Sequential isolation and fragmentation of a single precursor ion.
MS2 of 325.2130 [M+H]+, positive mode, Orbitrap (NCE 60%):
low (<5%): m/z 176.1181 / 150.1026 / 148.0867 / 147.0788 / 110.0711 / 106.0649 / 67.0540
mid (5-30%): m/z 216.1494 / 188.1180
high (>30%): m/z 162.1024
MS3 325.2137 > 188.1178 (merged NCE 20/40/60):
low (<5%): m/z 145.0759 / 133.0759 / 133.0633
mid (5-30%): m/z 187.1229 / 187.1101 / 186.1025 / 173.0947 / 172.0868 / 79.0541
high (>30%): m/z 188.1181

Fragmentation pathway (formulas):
C18H25N6+ -(C7H11N3)-> C11H14N3+
formula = C18H24N6
smiles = C1CCCc2ncnc(N3CCC(Nc4cc(C)ncn4)CC3)c21
